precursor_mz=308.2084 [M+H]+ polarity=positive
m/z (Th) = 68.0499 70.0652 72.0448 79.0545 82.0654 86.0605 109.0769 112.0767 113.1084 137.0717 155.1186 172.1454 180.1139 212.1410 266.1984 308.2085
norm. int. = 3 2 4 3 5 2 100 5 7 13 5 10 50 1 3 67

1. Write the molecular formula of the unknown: C15H25N5O2
2. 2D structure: CC(=O)N1CCN(CCNC(=O)Cn2nc(C)cc2C)CC1
3. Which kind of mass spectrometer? Bruker timsTOF Pro 2
4. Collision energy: stepped 20/40/60 eV
5. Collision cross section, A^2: 171.5
